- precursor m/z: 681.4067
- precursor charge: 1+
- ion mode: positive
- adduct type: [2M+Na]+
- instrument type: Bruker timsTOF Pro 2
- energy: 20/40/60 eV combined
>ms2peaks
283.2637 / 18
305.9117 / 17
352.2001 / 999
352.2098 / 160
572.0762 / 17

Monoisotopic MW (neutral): 329.2103
Top-ranked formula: C19H27N3O2
What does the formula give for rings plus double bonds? 8
